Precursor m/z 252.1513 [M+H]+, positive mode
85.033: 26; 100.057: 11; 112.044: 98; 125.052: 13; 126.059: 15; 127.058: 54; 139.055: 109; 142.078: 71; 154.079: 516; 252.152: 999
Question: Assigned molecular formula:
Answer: C13H18FN3O
Question: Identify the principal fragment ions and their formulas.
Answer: 154.079 C7H9FN3+; 142.078 C6H9FN3+; 112.044 C5H5FN2+
Question: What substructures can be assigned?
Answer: pyrimidine, aryl fluoride
Question: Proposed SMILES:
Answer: CCc1ncnc(N2CC3(CCOCC3)C2)c1F
Question: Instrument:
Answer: Bruker timsTOF Pro 2
Question: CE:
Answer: 20/40/60 eV combined
Question: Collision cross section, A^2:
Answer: 158.0
